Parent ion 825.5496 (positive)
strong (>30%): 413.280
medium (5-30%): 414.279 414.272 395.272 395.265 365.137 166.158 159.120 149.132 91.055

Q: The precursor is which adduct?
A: [2M+H]+
Q: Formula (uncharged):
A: C25H36N2O3
Q: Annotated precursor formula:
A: C50H73N4O6+
Q: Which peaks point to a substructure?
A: 91.055 = benzyl/tropylium
Q: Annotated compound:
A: 2-[2-(2-hydroxy-5-methylcyclohexyl)pyrrolidin-1-yl]-2-oxo-N-(3-phenylcyclohexyl)acetamide
Q: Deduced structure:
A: CC1CCC(O)C(C2CCCN2C(=O)C(=O)NC2CCCC(c3ccccc3)C2)C1
Q: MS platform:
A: Bruker timsTOF Pro 2
Q: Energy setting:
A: 20/40/60 eV combined
Q: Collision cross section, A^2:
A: 270.8
